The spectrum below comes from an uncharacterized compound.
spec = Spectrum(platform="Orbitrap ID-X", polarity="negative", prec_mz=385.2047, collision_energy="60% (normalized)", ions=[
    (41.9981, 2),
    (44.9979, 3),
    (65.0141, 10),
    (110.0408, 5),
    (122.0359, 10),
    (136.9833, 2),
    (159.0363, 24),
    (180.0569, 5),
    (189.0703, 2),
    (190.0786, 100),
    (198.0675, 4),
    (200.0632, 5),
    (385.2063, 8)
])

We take [M-H]-, so the intact neutral weighs 385.2047 + 1.0073 = 386.2120 Da.
5 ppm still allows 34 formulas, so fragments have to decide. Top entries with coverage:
C21H27FN4O2 +0.4 ppm, 99%
C22H31N2O2P -0.9 ppm, 85%
C14H27FN10S -1.3 ppm, 82%
C14H24F2N10O +4.4 ppm, 89%
Chosen: C21H27FN4O2. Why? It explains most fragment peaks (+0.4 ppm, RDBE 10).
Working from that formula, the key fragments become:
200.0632 C11H7FN3-, loss of C10H19NO2
198.0675 C11H8N3O-, loss of C10H18FNO
190.0786 C10H9FN3-, loss of C11H17NO2
180.0569 C11H6N3-, loss of C10H20FNO2
159.0363 C9H4FN2-, loss of C12H22N2O2
122.0359 C5H4N3O-, loss of C16H22FNO
65.0141 C3HN2-, loss of C18H25FN2O2
Structural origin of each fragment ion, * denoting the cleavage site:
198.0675 *C(=O)Nc1cc(C)nn1-c1ccc(*)cc1
190.0786 *Nc1cc(C)nn1-c1ccc(F)cc1
159.0363 *c1cc(*)n(-c2ccc(F)cc2)n1
122.0359 *C(=O)Nc1cc(C)nn1*
Formula C21H27FN4O2 - structure C1COCCC12CCCC2NCC(=O)Nc1cc(C)nn1-c1ccc(F)cc1.
